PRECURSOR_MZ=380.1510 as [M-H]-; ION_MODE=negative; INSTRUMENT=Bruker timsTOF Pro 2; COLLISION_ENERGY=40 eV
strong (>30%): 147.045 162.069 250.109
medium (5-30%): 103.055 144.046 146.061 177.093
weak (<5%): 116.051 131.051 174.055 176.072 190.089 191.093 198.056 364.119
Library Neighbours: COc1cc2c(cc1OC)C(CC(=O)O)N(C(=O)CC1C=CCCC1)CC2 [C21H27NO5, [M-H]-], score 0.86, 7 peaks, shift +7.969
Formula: C22H23NO5
Fragments: 250.109 C13H16NO4-, 162.069 C10H10O2-, 147.045 C9H7O2-
Smiles: COc1cc2c(cc1OC)C(CC(=O)O)N(C(=O)C1Cc3ccccc31)CC2
Name: 2-(2-{bicyclo[4.2.0]octa-1,3,5-triene-7-carbonyl}-6,7-dimethoxy-1,2,3,4-tetrahydroisoquinolin-1-yl)acetic acid
